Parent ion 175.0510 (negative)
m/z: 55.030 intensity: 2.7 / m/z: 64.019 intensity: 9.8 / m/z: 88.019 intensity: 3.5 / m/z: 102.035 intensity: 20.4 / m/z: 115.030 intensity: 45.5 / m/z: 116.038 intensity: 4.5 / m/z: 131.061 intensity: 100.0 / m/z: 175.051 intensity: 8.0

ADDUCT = [M-H]-
CANDIDATE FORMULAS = C9H8N2O2 (-1.7 ppm), C4H9ClN6 (+3.1 ppm)
FORMULA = C9H8N2O2
FRAGMENTS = 131.061 C8H7N2-, 116.038 C7H4N2-, 115.030 C7H3N2-, 102.035 C7H4N-
SMILES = Cn1nc2ccccc2c1C(=O)O
INSTRUMENT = Orbitrap ID-X, MSn scans merged into one pseudo-MS2
COLLISION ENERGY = merged NCE 15/20/40/60
